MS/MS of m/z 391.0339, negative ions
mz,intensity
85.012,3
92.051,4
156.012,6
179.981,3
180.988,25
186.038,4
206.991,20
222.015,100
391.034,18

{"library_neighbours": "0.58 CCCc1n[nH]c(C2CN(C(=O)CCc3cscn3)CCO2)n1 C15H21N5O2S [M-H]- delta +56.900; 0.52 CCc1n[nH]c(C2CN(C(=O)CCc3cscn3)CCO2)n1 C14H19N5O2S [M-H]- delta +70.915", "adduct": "[M-H]-", "formula": "C18H17ClN2O2S2", "smiles": "Cc1nc(-c2ccc(Cl)cc2)sc1CCNS(=O)(=O)c1ccccc1", "instrument": "Orbitrap ID-X, MSn scans merged into one pseudo-MS2", "collision_energy": "stepped or merged NCE 20/30/40/60"}
